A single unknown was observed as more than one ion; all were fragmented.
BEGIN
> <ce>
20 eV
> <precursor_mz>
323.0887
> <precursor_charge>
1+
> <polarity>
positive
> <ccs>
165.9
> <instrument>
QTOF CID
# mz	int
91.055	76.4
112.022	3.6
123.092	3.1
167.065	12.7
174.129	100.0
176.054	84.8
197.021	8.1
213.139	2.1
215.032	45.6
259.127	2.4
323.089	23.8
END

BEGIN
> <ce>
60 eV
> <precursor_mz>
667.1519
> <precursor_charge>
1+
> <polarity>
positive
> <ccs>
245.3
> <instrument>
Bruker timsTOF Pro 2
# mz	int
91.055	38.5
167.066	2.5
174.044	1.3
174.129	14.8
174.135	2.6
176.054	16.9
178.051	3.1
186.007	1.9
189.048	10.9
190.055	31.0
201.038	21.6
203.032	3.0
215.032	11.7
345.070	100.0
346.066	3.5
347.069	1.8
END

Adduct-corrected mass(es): 322.0814 from 323.0887 as [M+H]+, 322.0813 from 667.1519 as [2M+Na]+.
- Anyone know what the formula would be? C15H18N2O2S2
- Can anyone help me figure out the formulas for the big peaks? from the [M+H]+ precursor, 215.032 C8H11N2OS2+; 197.021 C8H9N2S2+; 176.054 C10H10NS+; 167.065 C8H11N2S+; 91.055 C7H7+
- Report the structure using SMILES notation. C1CCC(c2nccs2)N(S(=O)(=O)Cc2ccccc2)C1
- Exam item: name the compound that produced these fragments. 1-phenylmethanesulfonyl-2-(1,3-thiazol-2-yl)piperidine
